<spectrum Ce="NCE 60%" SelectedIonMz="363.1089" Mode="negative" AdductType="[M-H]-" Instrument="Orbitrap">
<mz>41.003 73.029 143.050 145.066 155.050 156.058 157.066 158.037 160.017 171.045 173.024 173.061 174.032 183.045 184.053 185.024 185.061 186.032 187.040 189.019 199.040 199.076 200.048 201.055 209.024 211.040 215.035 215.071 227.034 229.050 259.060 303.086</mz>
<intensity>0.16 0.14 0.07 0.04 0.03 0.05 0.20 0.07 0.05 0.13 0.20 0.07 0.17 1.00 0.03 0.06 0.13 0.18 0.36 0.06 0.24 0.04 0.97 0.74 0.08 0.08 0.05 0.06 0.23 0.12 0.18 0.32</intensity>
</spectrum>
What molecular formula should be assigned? C18H20O8
What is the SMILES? COC(=O)CC1CC2(C(=O)c3c(O)cccc3C2(O)C(=O)OC)C(C)O1
